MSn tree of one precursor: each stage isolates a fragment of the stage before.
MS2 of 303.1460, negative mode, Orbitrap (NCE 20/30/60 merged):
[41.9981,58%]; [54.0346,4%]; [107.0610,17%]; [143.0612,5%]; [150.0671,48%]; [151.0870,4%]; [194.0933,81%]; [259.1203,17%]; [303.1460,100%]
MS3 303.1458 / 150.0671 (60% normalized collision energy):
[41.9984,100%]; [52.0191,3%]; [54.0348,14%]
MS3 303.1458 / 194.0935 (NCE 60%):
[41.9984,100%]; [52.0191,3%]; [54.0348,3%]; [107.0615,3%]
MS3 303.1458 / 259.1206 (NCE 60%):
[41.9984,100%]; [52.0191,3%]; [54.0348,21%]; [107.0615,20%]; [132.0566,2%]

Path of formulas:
C15H19N4O3-, minus C8H11NO2 gives C7H8N3O-
C15H19N4O3-, minus C6H7NO gives C9H12N3O2-
C15H19N4O3-, minus C2H4O gives C13H15N4O2-
1. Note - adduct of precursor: [M-H]-
2. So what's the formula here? C15H20N4O3
3. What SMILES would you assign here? Cc1noc(C)c1CNC(=O)c1n[nH]c2c1CC(C)OC2C
